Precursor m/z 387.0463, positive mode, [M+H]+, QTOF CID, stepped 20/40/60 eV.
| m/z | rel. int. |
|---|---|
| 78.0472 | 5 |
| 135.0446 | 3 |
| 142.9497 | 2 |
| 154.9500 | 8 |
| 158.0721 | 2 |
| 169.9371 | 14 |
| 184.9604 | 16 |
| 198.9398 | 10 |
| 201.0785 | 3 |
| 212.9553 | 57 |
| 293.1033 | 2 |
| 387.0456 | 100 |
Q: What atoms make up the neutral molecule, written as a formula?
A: C17H15BrN4O2
Q: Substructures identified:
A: amide, methoxy, benzene ring, aryl bromide
Q: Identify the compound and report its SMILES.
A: Brc1ccc(OC)cc1C(=O)Nc1cccc(-c2n[nH]c(C)n2)c1
Q: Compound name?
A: 2-bromo-5-methoxy-N-[3-(5-methyl-1H-1,2,4-triazol-3-yl)phenyl]benzamide
